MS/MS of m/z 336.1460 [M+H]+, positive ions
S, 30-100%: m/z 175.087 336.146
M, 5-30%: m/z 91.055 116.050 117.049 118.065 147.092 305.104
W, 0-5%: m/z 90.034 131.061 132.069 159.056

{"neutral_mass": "335.1382", "formula": "C18H17N5O2", "fragments": "305.104 C17H13N4O2+, 175.087 C10H11N2O+, 147.092 C9H11N2+, 132.069 C8H8N2+, 131.061 C8H7N2+, 118.065 C8H8N+, 116.050 C8H6N+, 90.034 C6H4N+", "rdbe": "13", "smiles": "Cc1nc(C(=O)NC2CC(=O)N(C)C2c2cccnc2)ccc1C#N", "instrument": "Bruker timsTOF Pro 2", "collision_energy": "stepped 20/40/60 eV", "ccs": "192.1"}
